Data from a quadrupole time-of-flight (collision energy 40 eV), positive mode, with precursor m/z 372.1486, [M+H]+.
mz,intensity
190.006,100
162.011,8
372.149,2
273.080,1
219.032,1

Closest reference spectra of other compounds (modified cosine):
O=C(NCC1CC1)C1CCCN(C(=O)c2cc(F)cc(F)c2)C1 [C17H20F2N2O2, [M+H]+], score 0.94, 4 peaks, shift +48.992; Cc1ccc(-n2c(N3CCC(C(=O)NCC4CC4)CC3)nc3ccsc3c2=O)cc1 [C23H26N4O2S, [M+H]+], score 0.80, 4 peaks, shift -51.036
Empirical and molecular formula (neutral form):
C20H22ClN3O2
Which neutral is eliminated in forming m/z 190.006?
C10H18N2O
Degrees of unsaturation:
11
Compound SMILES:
c1c(Cl)cc(C(=O)N2CCC(N3CCCCC3=O)CC2)c2ncccc12
